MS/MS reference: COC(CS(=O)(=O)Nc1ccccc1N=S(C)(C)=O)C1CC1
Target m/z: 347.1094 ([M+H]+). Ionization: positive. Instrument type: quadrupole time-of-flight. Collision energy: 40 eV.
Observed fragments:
78.014; 4 <C2H6OS+> / 79.021; 5 <C2H7OS+> / 79.042; 7 / 80.050; 3 / 105.045; 11 / 106.053; 100 / 119.061; 25 / 129.070; 4 / 131.061; 7 / 132.069; 29 / 145.076; 7 / 151.033; 4 <C7H7N2S+> / 154.020; 7 / 156.081; 5 / 157.082; 6 <C7H13N2S+> / 158.085; 23 / 169.008; 5 / 169.043; 12 <C7H9N2OS+> / 173.107; 7 / 184.067; 48 <C8H12N2OS+>
Ion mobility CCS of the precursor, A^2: 175.2
